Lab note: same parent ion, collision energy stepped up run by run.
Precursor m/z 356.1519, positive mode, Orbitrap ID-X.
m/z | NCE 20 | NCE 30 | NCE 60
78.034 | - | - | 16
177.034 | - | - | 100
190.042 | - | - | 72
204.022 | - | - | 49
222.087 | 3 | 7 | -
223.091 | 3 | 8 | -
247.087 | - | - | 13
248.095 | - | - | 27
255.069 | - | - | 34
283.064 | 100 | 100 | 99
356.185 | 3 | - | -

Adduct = [M+H]+
Fragments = 283.064 C16H12ClN2O+, 255.069 C15H12ClN2+, 247.087 C16H11N2O+, 78.034 C5H4N+
Formula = C20H22ClN3O
Smiles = CC(C)(C)NCc1ccc(Nc2ccnc3cc(Cl)ccc23)cc1O
Name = N-tert-butyl isoquine
